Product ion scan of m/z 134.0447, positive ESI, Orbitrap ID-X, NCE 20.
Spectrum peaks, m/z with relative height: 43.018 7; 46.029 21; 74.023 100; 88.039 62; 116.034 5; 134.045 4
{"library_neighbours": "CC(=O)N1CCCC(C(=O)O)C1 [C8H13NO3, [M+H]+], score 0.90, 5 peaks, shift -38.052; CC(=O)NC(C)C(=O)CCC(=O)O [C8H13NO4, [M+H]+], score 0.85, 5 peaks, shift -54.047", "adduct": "[M+H]+", "formula": "C4H7NO4", "fragments": "88.039 C3H6NO2+, 74.023 C2H4NO2+, 46.029 CH4NO+", "np_class": "Amino acids and Peptides; Small peptides", "groups": "carboxylic acid; primary amine", "smiles": "C(=O)(O)CC(N)C(=O)O"}
